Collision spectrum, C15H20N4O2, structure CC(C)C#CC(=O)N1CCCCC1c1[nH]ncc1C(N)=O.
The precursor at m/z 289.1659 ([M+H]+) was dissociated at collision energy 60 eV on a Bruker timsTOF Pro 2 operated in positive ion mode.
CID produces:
m/e | RA | ion
:-: | :-: | :-:
79.054 | 129 | C6H7+
81.045 | 111 | C4H5N2+
95.050 | 114 | C6H7O+
106.065 | 279 | C7H8N+
109.039 | 106 | C5H5N2O+
116.050 | 222 | C8H6N+
118.053 | 111 | C7H6N2+
122.059 | 106 | C7H8NO+
132.069 | 99 | C8H8N2+
133.077 | 272 | C8H9N2+
161.072 | 281 | C9H9N2O+
178.098 | 1000 | C9H12N3O+
Collision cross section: 172.3
